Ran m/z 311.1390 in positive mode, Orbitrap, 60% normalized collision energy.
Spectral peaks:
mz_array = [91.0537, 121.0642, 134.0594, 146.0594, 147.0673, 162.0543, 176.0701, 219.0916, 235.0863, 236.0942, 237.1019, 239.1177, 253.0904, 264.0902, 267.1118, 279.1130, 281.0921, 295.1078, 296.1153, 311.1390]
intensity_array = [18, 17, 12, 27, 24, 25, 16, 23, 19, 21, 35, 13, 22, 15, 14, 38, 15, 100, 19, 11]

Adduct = [M+H]+
Formula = C18H18N2O3
Smiles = COc1ccc(-c2n[nH]c(C)c2-c2ccccc2OC)c(O)c1
